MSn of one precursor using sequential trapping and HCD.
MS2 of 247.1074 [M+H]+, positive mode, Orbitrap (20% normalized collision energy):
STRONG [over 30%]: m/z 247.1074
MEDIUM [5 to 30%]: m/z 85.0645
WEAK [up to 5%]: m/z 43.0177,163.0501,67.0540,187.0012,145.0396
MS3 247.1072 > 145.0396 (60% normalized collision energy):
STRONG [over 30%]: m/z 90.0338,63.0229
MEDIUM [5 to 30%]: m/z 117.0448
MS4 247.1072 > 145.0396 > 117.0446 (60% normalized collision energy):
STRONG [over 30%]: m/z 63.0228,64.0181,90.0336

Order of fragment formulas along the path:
C13H15N2O3+ -(C5H10O2)-> C8H5N2O+ -(CO)-> C7H5N2+
Q: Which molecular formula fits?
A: C13H14N2O3
Q: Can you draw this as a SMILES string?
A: c1nc2cc(C(=O)O)ccc2n1CC1CCCO1
Q: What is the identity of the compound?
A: 1-(Oxolan-2-ylmethyl)-1H-1,3-benzodiazole-5-carboxylic acid
